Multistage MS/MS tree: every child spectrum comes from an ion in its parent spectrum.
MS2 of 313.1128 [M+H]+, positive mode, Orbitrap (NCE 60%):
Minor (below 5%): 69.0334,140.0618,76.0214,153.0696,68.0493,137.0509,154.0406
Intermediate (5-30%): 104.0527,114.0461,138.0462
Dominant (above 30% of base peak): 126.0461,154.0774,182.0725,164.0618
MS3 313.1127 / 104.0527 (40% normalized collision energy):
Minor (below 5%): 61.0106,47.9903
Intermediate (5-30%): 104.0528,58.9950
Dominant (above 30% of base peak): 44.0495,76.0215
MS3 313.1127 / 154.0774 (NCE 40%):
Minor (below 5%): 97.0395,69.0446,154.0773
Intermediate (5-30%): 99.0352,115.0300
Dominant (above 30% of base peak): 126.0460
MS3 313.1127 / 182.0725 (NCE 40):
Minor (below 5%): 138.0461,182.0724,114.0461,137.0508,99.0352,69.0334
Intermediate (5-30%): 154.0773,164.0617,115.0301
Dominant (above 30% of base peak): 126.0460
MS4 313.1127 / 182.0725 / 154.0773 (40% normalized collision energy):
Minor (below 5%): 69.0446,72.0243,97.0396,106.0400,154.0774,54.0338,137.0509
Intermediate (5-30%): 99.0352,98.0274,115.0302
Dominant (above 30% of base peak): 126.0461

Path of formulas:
C13H18FN4O2S+, minus C9H8FN3O2 gives C4H10NS+
C13H18FN4O2S+, minus C6H9NO2S gives C7H9FN3+
C13H18FN4O2S+, minus C5H9NOS gives C8H9FN3O+, minus CO gives C7H9FN3+
What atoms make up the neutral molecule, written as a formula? C13H17FN4O2S
Please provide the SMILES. O=C(C1CN(c2ncc(F)cn2)CCO1)N1CCSCC1
State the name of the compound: 4-(5-fluoropyrimidin-2-yl)-2-(thiomorpholine-4-carbonyl)morpholine
